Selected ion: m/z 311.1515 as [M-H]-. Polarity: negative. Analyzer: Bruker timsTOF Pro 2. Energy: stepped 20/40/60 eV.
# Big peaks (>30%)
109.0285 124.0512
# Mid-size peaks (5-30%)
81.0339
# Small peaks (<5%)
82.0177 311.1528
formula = C17H20N4O2
smiles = COc1ncncc1NC(=O)NC(Cc1ccccc1)C1CC1
